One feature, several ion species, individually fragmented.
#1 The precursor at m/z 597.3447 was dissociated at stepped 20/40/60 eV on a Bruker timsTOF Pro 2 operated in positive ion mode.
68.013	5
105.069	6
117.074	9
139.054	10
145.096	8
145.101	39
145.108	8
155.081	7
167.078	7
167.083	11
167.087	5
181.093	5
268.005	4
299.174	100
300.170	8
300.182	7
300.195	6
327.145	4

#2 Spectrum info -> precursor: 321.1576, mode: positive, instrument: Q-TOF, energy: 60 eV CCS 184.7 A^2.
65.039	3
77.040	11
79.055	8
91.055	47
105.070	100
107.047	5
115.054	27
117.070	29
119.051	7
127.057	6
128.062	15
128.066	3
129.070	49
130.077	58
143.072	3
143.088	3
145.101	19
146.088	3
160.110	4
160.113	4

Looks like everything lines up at 298.1687 from 597.3447 as [2M+H]+; 298.1684 from 321.1576 as [M+Na]+ neutral.
formula	C18H22N2O2
fragments	from the [M+Na]+ precursor, 129.070 C10H9+; 117.070 C9H9+; 115.054 C9H7+; 105.070 C8H9+; 91.055 C7H7+
smiles	Cc1cccc(C2CCCN2C(=O)c2cc(C(C)C)on2)c1
